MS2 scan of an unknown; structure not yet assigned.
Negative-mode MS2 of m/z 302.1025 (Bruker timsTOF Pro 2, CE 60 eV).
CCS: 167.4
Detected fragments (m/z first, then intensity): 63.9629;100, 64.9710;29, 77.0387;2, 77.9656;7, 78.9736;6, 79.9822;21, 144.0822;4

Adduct [M-H]- -> M = 302.1025 + 1.0073 = 303.1098 Da
40 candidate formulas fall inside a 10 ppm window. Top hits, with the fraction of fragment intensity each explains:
C14H19F2NO2S -2.2 ppm, 100%
C9H22FN3O3S2 +3.7 ppm, 99%
C12H21N3O2S2 +7.4 ppm, 100%
On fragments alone C14H19F2NO2S and C12H21N3O2S2 are a draw. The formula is C14H19F2NO2S (-2.2 ppm, RDBE 5).
How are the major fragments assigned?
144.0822 C10H10N-, loss of C4H8F2O2S
79.9822 H2NO2S-, loss of C14H16F2
78.9736 HNO2S-, loss of C14H17F2
77.9656 NO2S-, loss of C14H18F2
64.9710 HO2S-, loss of C14H17F2N
63.9629 O2S-, loss of C14H18F2N
Identified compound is 3,3-difluoro-N-(1,2,3,4-tetrahydronaphthalen-1-yl)butane-1-sulfonamide; C14H19F2NO2S; CC(F)(F)CCS(=O)(=O)NC1CCCc2ccccc21
The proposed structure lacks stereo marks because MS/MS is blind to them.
